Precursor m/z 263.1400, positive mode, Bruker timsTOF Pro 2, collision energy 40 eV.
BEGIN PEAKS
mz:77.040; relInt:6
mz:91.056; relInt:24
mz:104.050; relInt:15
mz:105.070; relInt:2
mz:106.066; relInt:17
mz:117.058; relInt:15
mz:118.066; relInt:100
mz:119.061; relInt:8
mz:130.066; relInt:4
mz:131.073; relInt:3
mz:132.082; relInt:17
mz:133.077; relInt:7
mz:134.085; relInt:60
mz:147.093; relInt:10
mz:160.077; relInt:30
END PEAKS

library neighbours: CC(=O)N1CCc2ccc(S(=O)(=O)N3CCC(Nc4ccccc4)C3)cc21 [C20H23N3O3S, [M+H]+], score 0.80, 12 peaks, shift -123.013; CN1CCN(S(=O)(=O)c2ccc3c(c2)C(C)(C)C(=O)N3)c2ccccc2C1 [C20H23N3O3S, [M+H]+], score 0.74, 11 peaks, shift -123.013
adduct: [M+H]+
candidate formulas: C14H18N2O3 (+3.7 ppm), C9H19ClN6O (+7.0 ppm), C9H18F4N2O2 (+8.7 ppm), C7H15FN8O2 (+9.6 ppm); 13 CHNOPSFCl formulas within 10 ppm
formula: C14H18N2O3
smiles: CCOC(=O)CNC1CC(=O)N(c2ccccc2)C1
name: ethyl 2-[(5-oxo-1-phenylpyrrolidin-3-yl)amino]acetate
